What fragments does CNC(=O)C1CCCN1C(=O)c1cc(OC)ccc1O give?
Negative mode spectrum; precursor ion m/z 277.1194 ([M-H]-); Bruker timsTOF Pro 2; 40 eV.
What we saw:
mz,intensity,formula
262.0963,52,C13H14N2O4-
261.0863,26,C13H13N2O4-
245.0931,28,C13H13N2O3-
204.0671,61,C11H10NO3-
192.0310,7,
187.0643,16,C11H9NO2-
186.0565,15,C11H8NO2-
177.0431,8,C9H7NO3-
176.0359,9,C9H6NO3-
165.0437,44,
162.0196,7,C8H4NO3-
159.0328,47,C9H5NO2-
158.0614,26,C10H8NO-
146.0249,18,C8H4NO2-
136.0170,13,C7H4O3-
133.0173,30,C7H3NO2-
127.0881,11,C6H11N2O-
118.0301,8,C7H4NO-
114.0564,100,
108.0219,33,C6H4O2-
Ion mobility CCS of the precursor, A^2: 167.2
